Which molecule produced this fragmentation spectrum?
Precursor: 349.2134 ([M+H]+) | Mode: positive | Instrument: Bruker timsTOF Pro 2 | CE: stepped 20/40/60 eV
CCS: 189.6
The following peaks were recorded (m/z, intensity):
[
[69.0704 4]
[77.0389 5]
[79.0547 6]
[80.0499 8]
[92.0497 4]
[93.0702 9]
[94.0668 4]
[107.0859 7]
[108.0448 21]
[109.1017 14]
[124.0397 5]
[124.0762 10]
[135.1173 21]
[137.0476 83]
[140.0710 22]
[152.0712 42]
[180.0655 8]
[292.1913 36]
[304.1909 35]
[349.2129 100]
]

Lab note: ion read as [M+H]+, so M = 349.2134 - 1.0073 = 348.2061 Da.
10 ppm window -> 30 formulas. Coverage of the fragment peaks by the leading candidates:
C12H28N8O2S +1.5 ppm, 86%
C19H28N2O4 +3.5 ppm, 99%
C13H29N6O3P +6.5 ppm, 99%
C12H25FN8O3 +7.9 ppm, 98%
Parsimony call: C19H28N2O4 (+3.5 ppm, RDBE 7) beats C13H29N6O3P, which covers the fragments equally but needs more heteroatom kinds.
Explained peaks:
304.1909 C18H26NO3+, loss of formamide (or NH3 + CO) (CH3NO)
292.1913 C17H26NO3+, loss of C2H3NO
152.0712 C8H10NO2+, loss of C11H19NO2
140.0710 C7H10NO2+, loss of C12H19NO2
137.0476 C7H7NO2+, loss of C12H22NO2
135.1173 C10H15+, loss of C9H14N2O4
124.0762 C7H10NO+, loss of C12H19NO3
109.1017 C8H13+, loss of C11H16N2O4
108.0448 C6H6NO+, loss of C13H23NO3
Substructure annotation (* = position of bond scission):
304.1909 *COc1cc(NC(=O)CC(C)C2CCCCC2)ccc1OC
292.1913 *Oc1cc(NC(=O)CC(C)C2CCCCC2)ccc1OC
152.0712 *COc1cc(N*)ccc1OC
140.0710 *Nc1ccc(OC)c(O*)c1
Solution: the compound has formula C19H28N2O4 and SMILES C1CCCC(C(C)CC(=O)Nc2ccc(OC)c(OCC(N)=O)c2)C1.
